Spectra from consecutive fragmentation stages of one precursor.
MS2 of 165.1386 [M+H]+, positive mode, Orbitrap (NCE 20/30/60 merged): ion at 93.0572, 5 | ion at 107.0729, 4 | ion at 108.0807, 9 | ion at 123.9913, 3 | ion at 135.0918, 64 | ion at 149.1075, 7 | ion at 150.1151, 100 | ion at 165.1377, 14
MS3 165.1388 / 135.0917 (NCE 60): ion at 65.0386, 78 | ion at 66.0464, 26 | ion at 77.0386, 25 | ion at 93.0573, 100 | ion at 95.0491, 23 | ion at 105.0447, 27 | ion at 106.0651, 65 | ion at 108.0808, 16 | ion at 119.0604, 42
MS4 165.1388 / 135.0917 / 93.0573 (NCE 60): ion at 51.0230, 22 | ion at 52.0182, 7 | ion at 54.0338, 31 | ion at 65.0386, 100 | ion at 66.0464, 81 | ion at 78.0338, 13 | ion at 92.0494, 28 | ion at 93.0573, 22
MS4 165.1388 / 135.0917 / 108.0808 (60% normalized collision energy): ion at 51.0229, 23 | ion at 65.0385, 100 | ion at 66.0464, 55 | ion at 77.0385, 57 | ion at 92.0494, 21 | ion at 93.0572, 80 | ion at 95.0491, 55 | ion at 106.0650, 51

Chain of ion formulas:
C10H17N2+, minus C2H6 gives C8H11N2+, minus C2H4N gives C6H7N+
C10H17N2+, minus C2H6 gives C8H11N2+, minus CHN gives C7H10N+
- From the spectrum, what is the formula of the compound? C10H16N2
- What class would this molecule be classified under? Organonitrogen compounds / Amines
- Report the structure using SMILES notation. CN(C)c1ccc(N(C)C)cc1
